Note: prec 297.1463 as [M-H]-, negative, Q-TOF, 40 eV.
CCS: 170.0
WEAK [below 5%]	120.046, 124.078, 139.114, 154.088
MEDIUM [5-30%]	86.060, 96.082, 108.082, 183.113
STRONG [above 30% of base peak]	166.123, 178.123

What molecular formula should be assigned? C14H22N2O5
Can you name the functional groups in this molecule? carboxylic acid; amide; pyrrolidine
Canonical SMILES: CNC(=O)C12CCOCC1CN(C(=O)C(C)(C)C(=O)O)C2
